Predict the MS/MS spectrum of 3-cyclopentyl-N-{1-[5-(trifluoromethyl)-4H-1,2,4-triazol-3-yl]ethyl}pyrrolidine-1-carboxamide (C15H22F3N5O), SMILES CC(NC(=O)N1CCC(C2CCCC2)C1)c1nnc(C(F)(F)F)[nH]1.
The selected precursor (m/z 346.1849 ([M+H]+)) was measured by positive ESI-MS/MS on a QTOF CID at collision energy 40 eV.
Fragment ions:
abundant (above 30% of base peak): 81.0702, 166.1232 | less abundant (5-30%): 67.0548, 95.0859, 100.0761, 123.1175, 138.1280, 140.1438
CCS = 183.4
